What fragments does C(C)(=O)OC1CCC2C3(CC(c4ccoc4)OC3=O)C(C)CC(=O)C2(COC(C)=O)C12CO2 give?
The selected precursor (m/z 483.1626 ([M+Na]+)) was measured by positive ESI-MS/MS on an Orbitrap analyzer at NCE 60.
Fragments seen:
m/z 67.054 (38)[C5H7+]  m/z 81.033 (85)[C5H5O+]  m/z 91.054 (51)[C7H7+]
m/z 93.070 (46)[C7H9+]  m/z 95.049 (100)[C6H7O+]  m/z 105.070 (39)[C8H9+]
m/z 129.070 (42)[C10H9+]  m/z 133.064 (55)[C9H9O+]  m/z 143.086 (45)[C11H11+]
m/z 159.080 (38)[C11H11O+]  m/z 171.080 (36)[C12H11O+]  m/z 183.081 (43)[C13H11O+]
m/z 185.096 (59)[C13H13O+]
